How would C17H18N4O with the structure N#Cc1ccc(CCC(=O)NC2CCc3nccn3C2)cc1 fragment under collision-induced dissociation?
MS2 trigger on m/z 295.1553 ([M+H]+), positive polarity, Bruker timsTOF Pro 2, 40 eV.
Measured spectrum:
295.1556: 20 (C17H19N4O+); 139.0871: 33; 138.1030: 25 (C7H12N3+); 130.0655: 26 (C9H8N+); 121.0765: 100 (C7H9N2+); 119.0608: 18 (C7H7N2+); 116.0499: 5 (C8H6N+); 106.0531: 11 (C6H6N2+); 95.0607: 42 (C5H7N2+); 82.0526: 18 (C4H6N2+); 81.0447: 12 (C4H5N2+); 69.0447: 9 (C3H5N2+)
